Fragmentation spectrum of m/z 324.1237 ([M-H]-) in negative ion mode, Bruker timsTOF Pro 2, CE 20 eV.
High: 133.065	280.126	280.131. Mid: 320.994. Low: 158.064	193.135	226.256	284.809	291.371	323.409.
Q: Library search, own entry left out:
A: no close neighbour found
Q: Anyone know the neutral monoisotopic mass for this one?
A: 325.1314
Q: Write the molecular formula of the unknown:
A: C19H19NO4
Q: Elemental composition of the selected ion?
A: C19H18NO4-
Q: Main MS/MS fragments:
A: 280.131 C18H18NO2-; 133.065 C9H9O-
Q: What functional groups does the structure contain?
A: carboxylic acid; amide; benzene ring
Q: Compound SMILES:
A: O=C(O)C(C)c1cccc(NC(=O)c2ccc3c(c2)CC(C)O3)c1
